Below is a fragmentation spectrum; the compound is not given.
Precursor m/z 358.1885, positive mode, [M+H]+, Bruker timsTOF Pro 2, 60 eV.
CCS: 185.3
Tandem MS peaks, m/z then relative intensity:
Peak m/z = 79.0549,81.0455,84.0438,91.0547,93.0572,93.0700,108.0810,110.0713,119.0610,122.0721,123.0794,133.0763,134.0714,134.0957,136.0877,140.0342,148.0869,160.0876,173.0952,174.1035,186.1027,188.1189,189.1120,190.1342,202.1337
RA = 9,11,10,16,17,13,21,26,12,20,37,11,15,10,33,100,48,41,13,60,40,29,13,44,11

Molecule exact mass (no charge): 357.1801
Proposed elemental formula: C18H23N5O3
Determine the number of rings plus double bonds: 10
In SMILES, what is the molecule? COCc1nc(C(=O)N2CC(c3nc(C4CC4)n[nH]3)C(C3CC3)C2)co1
